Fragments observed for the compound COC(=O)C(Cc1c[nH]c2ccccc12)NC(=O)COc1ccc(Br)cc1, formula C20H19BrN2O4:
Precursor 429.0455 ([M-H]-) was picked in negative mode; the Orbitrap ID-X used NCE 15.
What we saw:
- +++ [>30%]: 170.944 [C6H4BrO-],267.959 [C10H7BrNO3-],299.985 [C11H11BrNO4-]
- ++ [5-30%]: 211.970 [C8H7BrNO-],241.980 [C9H9BrNO2-],429.043 [C20H18BrN2O4-]
- + [<5%]: 223.970,239.965 [C9H7BrNO2-]
